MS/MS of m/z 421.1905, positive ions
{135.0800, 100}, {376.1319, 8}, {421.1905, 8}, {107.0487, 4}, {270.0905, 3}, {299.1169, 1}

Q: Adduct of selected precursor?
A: [M+H]+
Q: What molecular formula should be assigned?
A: C20H28N4O4S
Q: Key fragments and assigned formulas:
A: 376.1319 C18H22N3O4S+; 270.0905 C11H16N3O3S+; 135.0800 C9H11O+; 107.0487 C7H7O+
Q: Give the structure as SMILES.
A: CCOc1ccc(CNC(=O)C2CCN(S(=O)(=O)c3cn(CC)cn3)CC2)cc1
Q: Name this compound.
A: N-[(4-ETHOXYPHENYL)METHYL]-1-[(1-ETHYL-1H-IMIDAZOL-4-YL)SULFONYL]PIPERIDINE-4-CARBOXAMIDE
Q: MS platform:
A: Orbitrap ID-X
Q: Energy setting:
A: NCE 20%
